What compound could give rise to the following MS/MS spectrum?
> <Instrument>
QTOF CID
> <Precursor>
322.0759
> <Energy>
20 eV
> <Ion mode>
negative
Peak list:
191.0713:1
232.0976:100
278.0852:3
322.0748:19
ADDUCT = [M-H]-
NEUTRAL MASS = 323.0827
PRECURSOR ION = C15H16NO5S-
FORMULA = C15H17NO5S
SMILES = O=C(NC1(C(=O)O)CCSC1)c1ccc2c(c1)OCCCO2
